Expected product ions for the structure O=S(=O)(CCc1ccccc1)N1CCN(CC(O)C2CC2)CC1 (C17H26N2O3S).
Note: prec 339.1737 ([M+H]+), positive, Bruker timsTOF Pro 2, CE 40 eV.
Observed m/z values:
Ion m/z = 105.070; 110.097; 95.073; 107.073; 96.081; 151.123; 108.081; 97.076; 99.092; 82.065; 321.163; 109.088
height = 100; 72; 70; 54; 53; 39; 34; 33; 32; 30; 30; 21
assignment = C8H9+; C7H12N+; C6H9N+; C7H9N+; C6H10N+; C9H15N2+; C7H10N+; C5H9N2+; C5H11N2+; C5H8N+; C17H25N2O2S+; C7H11N+
CCS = 182.3
